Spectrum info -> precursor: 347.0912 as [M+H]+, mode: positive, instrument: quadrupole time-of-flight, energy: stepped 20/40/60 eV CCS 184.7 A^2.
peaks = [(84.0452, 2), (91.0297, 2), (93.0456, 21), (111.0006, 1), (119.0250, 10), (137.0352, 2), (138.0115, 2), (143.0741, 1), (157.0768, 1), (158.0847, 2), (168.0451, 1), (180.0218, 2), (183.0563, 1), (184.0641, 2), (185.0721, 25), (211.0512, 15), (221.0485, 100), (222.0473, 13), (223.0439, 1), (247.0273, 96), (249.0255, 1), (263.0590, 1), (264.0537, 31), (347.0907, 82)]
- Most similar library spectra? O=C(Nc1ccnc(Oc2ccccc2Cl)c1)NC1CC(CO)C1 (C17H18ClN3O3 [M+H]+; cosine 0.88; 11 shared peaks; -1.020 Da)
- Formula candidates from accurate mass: C16H15ClN4O3 (+1.9 ppm), C15H16F2O7 (-7.2 ppm), C13H16ClF5N2O (-9.3 ppm); 109 CHNOPSFCl formulas within 10 ppm
- Identify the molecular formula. C16H15ClN4O3
- Fragment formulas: 264.0537 C12H11ClN3O2+, 247.0273 C12H8ClN2O2+, 221.0485 C11H10ClN2O+, 93.0456 C5H5N2+
- SMILES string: O=C1CC(NC(=O)Nc2ccnc(Oc3ccccc3Cl)c2)CN1
